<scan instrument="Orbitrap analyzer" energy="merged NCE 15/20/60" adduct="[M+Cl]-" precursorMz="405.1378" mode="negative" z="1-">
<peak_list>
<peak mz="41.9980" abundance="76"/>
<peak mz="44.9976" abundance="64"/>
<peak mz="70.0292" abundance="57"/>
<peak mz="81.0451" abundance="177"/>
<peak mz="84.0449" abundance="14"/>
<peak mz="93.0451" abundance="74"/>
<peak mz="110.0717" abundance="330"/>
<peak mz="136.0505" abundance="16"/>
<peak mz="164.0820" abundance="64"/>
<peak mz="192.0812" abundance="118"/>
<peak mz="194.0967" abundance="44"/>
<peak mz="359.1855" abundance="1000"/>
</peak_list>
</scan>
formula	C24H22N2O2
class	Indoles and derivatives
smiles	COc1cccc(C(=O)NCC(c2ccccc2)c2c[nH]c3ccccc23)c1
